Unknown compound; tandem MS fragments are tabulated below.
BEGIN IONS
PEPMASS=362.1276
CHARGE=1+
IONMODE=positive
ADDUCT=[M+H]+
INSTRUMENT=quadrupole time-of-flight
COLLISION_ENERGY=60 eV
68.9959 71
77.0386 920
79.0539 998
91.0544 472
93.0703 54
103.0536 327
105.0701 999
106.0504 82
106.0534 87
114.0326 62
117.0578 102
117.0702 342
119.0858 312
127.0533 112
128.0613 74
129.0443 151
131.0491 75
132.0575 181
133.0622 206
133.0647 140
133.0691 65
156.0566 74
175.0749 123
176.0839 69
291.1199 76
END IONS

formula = C19H15N5O3
smiles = n1ncnn1-c1ccc(NC(=O)c2cc(=O)c3ccc(C)c(C)c3o2)cc1
name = 7,8-dimethyl-4-oxo-N-[4-(2H-1,2,3,4-tetrazol-2-yl)phenyl]-4H-chromene-2-carboxamide
